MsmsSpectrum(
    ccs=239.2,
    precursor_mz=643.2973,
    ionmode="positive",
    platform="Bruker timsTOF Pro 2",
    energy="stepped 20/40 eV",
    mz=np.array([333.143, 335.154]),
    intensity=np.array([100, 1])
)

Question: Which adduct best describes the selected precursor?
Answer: [2M+Na]+
Question: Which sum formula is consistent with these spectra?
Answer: C16H18N6O
Question: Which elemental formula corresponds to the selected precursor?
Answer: C32H36N12NaO2+
Question: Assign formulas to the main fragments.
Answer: 333.143 C16H18N6NaO+
Question: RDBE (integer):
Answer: 11
